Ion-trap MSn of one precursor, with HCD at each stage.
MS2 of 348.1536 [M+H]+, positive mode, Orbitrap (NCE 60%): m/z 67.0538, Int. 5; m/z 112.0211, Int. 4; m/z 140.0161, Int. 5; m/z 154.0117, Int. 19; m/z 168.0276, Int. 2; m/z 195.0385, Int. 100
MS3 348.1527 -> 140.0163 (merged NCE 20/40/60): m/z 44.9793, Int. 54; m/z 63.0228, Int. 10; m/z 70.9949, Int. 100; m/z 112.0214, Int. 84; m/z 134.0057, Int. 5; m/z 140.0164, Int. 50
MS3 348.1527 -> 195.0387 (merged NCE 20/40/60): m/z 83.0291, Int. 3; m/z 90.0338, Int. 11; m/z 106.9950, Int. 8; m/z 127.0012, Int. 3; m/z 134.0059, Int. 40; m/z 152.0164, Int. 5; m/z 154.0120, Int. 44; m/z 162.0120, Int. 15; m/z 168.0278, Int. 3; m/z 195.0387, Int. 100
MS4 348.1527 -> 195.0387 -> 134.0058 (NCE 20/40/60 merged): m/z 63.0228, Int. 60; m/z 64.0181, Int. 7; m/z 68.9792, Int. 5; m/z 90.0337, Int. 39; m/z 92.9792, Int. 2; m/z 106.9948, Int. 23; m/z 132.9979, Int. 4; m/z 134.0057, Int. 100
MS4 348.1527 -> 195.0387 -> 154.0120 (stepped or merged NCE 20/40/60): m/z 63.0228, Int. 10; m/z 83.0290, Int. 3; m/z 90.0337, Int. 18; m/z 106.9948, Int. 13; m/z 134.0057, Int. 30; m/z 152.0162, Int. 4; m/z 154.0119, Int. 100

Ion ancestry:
C18H23FN3OS+ -(C9H15NO)-> C9H8FN2S+ -(C2H4FN)-> C7H4NS+
C18H23FN3OS+ -(C9H15NO)-> C9H8FN2S+ -(C2H3N)-> C7H5FNS+
State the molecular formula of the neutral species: C18H22FN3OS. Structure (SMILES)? CN(CC(=O)NCCC1=CCCCC1)c1nc2c(F)cccc2s1.
